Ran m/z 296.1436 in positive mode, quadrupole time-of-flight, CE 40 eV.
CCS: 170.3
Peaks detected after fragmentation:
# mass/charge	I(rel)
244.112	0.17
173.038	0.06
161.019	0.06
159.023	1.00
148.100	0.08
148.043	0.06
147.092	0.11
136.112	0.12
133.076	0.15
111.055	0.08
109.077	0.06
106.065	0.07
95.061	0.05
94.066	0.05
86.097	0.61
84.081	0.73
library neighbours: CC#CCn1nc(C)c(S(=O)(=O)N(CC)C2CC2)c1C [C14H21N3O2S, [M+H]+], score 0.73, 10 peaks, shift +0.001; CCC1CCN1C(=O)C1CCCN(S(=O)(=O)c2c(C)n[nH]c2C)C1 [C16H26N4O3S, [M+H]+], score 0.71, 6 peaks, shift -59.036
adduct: [M+H]+
candidate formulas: C12H15F2N7 (+2.1 ppm), C14H21N3O2S (+3.0 ppm), C13H26ClNO2S (-3.2 ppm), C13H23ClFNO3 (+4.3 ppm); 22 CHNOPSFCl formulas within 10 ppm
formula: C14H21N3O2S
precursor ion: C14H22N3O2S+
fragments: 244.112 C10H18N3O2S+; 148.100 C9H12N2+; 148.043 C5H10NO2S+; 147.092 C9H11N2+; 133.076 C8H9N2+; 109.077 C6H9N2+; 86.097 C5H12N+; 84.081 C5H10N+
diagnostic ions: 84.081 = tetrahydropyridinium (piperidine type)
smiles: CC#CCn1nc(C)c(S(=O)(=O)N2CCCCC2)c1C
name: 1-{[1-(but-2-yn-1-yl)-3,5-dimethyl-1H-pyrazol-4-yl]sulfonyl}piperidine
